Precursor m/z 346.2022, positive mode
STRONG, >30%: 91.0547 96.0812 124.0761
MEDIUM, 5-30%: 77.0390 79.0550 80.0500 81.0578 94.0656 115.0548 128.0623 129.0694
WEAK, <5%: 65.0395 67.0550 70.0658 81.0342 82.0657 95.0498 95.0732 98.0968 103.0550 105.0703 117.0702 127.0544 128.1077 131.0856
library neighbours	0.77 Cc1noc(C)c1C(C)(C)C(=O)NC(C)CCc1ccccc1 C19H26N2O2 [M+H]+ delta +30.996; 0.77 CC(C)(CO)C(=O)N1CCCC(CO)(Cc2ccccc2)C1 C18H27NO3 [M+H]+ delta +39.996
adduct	[M+H]+
neutral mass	345.1940
formula	C20H27NO4
precursor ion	C20H28NO4+
smiles	COCC1(C(=O)O)CCCN(C(=O)CC2CC(c3ccccc3)C2)C1
instrument	Bruker timsTOF Pro 2
collision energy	60 eV
ccs	187.3
